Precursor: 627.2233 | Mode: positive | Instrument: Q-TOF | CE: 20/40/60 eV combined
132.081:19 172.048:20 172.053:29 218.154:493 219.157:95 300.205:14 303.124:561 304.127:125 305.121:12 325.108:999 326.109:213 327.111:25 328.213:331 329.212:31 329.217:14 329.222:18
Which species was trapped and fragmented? [2M+Na]+. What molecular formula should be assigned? C18H14N4O. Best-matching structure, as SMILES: Cc1ccc(-c2nn3cnc4ccccc4c3nc2=O)cc1C.
